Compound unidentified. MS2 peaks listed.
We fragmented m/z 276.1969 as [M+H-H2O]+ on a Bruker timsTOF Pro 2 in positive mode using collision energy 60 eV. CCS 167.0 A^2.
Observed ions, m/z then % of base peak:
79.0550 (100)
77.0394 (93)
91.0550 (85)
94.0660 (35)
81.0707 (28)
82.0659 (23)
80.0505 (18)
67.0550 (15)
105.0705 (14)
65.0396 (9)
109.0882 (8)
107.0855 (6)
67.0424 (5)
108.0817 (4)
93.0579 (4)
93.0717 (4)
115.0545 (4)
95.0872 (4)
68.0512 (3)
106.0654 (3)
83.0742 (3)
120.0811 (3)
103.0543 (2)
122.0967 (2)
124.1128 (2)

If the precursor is [M+H-H2O]+, then M = 276.1969 + 17.0033 = 293.2002 Da.
For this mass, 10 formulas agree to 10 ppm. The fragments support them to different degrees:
C14H28FNO4 -0.2 ppm, 72%
C17H27NO3 +3.7 ppm, 91%
C11H28N5O2P +7.3 ppm, 55%
C10H24FN7O2 +9.0 ppm, 75%
The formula C17H27NO3 best accounts for the observed fragments, at +3.7 ppm and RDBE 5.
Formulas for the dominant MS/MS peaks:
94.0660 C6H8N+, loss of C11H18O2
91.0550 C7H7+, loss of C10H19NO2
82.0659 C5H8N+, loss of C12H18O2
81.0707 C6H9+, loss of C11H17NO2
80.0505 C5H6N+, loss of C12H20O2
79.0550 C6H7+, loss of C11H19NO2
77.0394 C6H5+, loss of C11H21NO2
Matched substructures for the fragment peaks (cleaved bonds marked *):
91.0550 *C(*)(C1CC1)C1CC1
The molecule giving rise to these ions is O=C(NCC(O)(C1CC1)C1CC1)C1CCOC2(CCC2)C1 (C17H27NO3).
